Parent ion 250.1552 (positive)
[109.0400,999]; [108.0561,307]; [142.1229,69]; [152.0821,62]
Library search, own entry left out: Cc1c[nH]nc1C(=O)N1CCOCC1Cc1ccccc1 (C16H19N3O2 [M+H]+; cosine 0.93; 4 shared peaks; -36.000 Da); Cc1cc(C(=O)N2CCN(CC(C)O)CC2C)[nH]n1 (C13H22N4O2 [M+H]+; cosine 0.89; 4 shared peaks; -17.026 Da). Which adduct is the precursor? [M+H]+. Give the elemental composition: C13H19N3O2. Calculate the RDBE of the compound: 6. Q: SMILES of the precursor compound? Cc1cc(C(=O)N2CCOC3CCCCC32)[nH]n1. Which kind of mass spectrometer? Bruker timsTOF Pro 2. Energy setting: 40 eV. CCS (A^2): 155.9.
